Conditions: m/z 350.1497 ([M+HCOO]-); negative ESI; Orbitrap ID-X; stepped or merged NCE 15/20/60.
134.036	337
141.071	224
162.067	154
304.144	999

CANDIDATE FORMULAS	C14H19F4N3 (0.0 ppm), C12H16FN9 (+0.7 ppm), C8H21F2N5O5 (+1.4 ppm), C12H24N3O4P (+3.5 ppm), C19H19N3O (-4.3 ppm); 9 CHNOPSFCl formulas within 5 ppm
FORMULA	C19H19N3O
PRECURSOR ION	C20H20N3O3-
FRAGMENTS	304.144 C19H18N3O-, 162.067 C8H8N3O-, 141.071 C11H9-, 134.036 C6H4N3O-
RDBE	12
GROUPS	amide, benzene ring, pyrazole
SMILES	N(C(=O)Cc1ccc2ccccc2c1)c1cc(C2CCC2)[nH]n1
NAME	CDK5 inhibitor 20-223
